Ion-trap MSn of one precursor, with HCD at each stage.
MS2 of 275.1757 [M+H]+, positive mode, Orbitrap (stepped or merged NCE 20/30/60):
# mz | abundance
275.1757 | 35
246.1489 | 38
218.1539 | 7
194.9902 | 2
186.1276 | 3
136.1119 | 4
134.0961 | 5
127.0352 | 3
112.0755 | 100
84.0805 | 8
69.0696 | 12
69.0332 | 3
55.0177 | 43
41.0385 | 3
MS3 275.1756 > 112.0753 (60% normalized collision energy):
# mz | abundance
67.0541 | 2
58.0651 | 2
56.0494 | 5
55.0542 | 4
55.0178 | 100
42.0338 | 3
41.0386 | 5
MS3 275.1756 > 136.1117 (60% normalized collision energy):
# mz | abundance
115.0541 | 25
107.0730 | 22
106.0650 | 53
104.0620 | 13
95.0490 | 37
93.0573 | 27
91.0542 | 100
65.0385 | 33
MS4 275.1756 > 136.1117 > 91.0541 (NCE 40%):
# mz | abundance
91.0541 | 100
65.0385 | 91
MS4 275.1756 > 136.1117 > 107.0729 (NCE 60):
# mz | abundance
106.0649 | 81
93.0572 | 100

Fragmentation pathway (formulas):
C16H23N2O2+ -(C10H13NO)-> C6H10NO+
C16H23N2O2+ -(C7H9NO2)-> C9H14N+ -(C2H7N)-> C7H7+
C16H23N2O2+ -(C7H9NO2)-> C9H14N+ -(C2H5)-> C7H9N+
Formula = C16H22N2O2
Smiles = CCc1cc(NC(=O)C2(C)CCC(=O)NC2)ccc1C
